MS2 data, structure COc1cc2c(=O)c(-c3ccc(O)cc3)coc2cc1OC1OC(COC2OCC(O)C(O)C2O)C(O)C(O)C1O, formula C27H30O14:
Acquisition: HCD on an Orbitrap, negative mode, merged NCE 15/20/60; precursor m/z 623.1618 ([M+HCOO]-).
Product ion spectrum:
mz,intensity
240.043,7
268.038,74
283.061,100
